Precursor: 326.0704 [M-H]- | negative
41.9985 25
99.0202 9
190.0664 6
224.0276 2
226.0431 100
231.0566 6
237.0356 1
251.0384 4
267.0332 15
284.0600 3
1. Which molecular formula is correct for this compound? C17H14ClN3O2
2. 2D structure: CC(=O)NNC(=O)c1[nH]c2ccc(Cl)cc2c1-c1ccccc1
3. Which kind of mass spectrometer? Orbitrap ID-X
4. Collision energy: NCE 60%
